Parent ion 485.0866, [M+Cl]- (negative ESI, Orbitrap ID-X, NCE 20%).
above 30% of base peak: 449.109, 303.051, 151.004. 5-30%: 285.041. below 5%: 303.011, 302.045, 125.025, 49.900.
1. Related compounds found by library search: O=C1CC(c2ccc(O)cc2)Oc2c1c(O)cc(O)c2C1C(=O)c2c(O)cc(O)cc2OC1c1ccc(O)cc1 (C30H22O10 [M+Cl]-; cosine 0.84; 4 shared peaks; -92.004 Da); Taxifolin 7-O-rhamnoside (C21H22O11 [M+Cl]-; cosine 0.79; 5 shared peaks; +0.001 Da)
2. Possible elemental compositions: C21H22O11 (+2.2 ppm), C13H23ClF3N6O4P (+2.9 ppm), C30H20ClFO (-3.3 ppm), C15H15F5N8O3 (-3.4 ppm); 162 CHNOPSFCl formulas within 5 ppm
3. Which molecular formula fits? C21H22O11
4. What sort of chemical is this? Phenylpropanoids and polyketides > Flavonoids > Flavonoid glycosides
5. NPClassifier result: Shikimates and Phenylpropanoids / Flavonoids / Dihydroflavonols
6. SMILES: O(C1OC(C)C(O)C(O)C1O)C1C(=O)c2c(O)cc(O)cc2OC1c1ccc(O)c(O)c1
7. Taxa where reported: Smilax glabra, Vitis vinifera, Hypericum perforatum, Engelhardia roxburghiana and others
